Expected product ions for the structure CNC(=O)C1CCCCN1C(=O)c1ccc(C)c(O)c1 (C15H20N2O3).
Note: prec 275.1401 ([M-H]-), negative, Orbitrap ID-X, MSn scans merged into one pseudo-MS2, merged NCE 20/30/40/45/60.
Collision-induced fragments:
peak_mz, Int.
107.050, 32
132.045, 5
160.040, 6
175.039, 20
190.050, 6
242.081, 8
244.097, 100
275.139, 49
